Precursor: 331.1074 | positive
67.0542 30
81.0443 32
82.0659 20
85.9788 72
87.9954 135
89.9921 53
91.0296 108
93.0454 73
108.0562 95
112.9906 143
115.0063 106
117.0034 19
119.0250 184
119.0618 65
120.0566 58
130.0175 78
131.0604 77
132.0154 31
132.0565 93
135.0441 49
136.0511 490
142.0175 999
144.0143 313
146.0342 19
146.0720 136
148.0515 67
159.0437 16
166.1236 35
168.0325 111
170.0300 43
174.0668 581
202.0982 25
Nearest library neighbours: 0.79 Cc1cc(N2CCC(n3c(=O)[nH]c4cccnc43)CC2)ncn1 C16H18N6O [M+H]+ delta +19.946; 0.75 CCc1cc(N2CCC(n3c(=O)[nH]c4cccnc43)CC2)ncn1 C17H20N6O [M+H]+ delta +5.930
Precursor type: [M+H]+
Neutral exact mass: 330.0996
Molecular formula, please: C15H15ClN6O
Calculated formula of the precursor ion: C15H16ClN6O+
Proposed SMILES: O=c1[nH]c2cccnc2n1C1CCN(c2ncncc2Cl)CC1
Which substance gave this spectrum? 3-[1-(5-chloropyrimidin-4-yl)piperidin-4-yl]-1H,2H,3H-imidazo[4,5-b]pyridin-2-one
Which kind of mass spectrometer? Bruker timsTOF Pro 2
Which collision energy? 60 eV
Collision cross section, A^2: 175.7
